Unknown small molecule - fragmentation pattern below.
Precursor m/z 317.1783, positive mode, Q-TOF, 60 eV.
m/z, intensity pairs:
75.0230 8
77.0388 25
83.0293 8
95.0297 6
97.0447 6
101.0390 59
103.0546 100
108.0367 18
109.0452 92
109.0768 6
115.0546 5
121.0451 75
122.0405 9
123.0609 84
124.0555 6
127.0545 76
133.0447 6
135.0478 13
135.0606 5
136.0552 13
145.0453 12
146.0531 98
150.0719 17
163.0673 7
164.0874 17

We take [M+H]+, so the intact neutral weighs 317.1783 - 1.0073 = 316.1710 Da.
Mass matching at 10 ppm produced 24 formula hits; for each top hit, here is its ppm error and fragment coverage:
C14H22F2N4O2 -0.2 ppm, 79%
C15H26FN2O2P -1.8 ppm, 77%
C17H21FN4O +3.4 ppm, 98%
C14H25FN4OS -7.2 ppm, 66%
C10H18F2N10 +8.3 ppm, 89%
Given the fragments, C17H21FN4O is the most plausible formula (+3.4 ppm; RDBE 9).
Annotated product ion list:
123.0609 C8H8F+, loss of C9H14N4O
121.0451 C8H6F+, loss of C9H16N4O
109.0452 C7H6F+, loss of C10H16N4O; fluorobenzyl
108.0367 C7H5F+, loss of C10H17N4O
77.0388 C6H5+, loss of C11H17FN4O; phenyl
Fragment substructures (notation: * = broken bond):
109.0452 *C(*)c1ccc(F)cc1
108.0367 *C(*)c1ccc(F)cc1
77.0388 *c1ccc(*)cc1
The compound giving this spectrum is N-cyclopropyl-2-(4-fluorophenyl)-2-{[2-(4-methyl-1H-pyrazol-1-yl)ethyl]amino}acetamide, C17H21FN4O, SMILES Cc1cnn(CCNC(C(=O)NC2CC2)c2ccc(F)cc2)c1.
